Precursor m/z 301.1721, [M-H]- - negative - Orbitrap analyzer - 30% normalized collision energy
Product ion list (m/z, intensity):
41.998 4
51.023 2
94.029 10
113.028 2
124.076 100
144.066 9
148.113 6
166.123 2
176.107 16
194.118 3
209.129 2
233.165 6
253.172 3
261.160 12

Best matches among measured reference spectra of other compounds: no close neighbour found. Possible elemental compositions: C18H23FN2O (-0.2 ppm), C10H25ClF2N6 (-1.2 ppm), C15H24F2N2O2 (-4.0 ppm); 8 CHNOPSFCl formulas within 5 ppm. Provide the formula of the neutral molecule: C15H24F2N2O2. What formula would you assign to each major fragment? 261.160 C15H21N2O2-; 176.107 C11H14NO-; 148.113 C10H14N-; 124.076 C7H10NO-; 94.029 C5H4NO-. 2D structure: CC(C)NC(=O)C1CCCC(NC(=O)C2C(C)C2(F)F)C1.
